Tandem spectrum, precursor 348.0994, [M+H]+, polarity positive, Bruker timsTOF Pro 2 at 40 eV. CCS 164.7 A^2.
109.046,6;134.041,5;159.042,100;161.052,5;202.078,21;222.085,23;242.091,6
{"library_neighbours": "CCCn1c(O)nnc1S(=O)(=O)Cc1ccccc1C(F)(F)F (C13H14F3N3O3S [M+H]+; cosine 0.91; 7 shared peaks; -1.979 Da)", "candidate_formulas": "C9H20ClFN5O4P (-1.2 ppm), C14H16F3N3O2S (+1.7 ppm), C17H15F2N3OS (+5.0 ppm), C17H13N7S (-9.2 ppm); 90 CHNOPSFCl formulas within 10 ppm", "formula": "C14H16F3N3O2S", "precursor_ion": "C14H17F3N3O2S+", "fragments": "159.042 C8H6F3+", "rdbe": "7", "smiles": "CCCn1c(C)nnc1S(=O)(=O)Cc1ccccc1C(F)(F)F", "name": "3-methyl-4-propyl-5-{[2-(trifluoromethyl)phenyl]methanesulfonyl}-4H-1,2,4-triazole"}
